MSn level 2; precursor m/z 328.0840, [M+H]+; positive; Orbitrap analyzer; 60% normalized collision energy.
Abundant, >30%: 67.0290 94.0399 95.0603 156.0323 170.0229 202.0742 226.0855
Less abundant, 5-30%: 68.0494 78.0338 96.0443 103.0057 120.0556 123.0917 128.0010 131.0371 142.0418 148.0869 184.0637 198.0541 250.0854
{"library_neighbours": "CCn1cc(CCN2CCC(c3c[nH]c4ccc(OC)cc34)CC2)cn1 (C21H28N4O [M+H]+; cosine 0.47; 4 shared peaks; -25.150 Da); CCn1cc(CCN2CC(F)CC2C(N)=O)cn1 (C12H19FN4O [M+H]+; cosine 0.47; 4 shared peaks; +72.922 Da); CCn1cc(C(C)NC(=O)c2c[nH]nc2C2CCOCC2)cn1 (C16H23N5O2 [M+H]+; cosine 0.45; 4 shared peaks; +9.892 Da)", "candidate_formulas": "C12H15Cl2N7 (+0.4 ppm), C12H14ClF4N3O (+1.7 ppm), C10H11ClFN9O (+2.5 ppm), C11H19Cl2F4NO (-3.8 ppm), C12H16F3NO4S (+4.6 ppm); 33 CHNOPSFCl formulas within 5 ppm", "formula": "C12H15Cl2N7", "fragments": "184.0637 C8H11ClN3+; 156.0323 C6H7ClN3+; 148.0869 C8H10N3+; 128.0010 C4H3ClN3+; 120.0556 C6H6N3+; 94.0399 C4H4N3+", "smiles": "CCN(CC)c1cc(Cl)nc(Nc2cc(Cl)nc(N)n2)n1"}
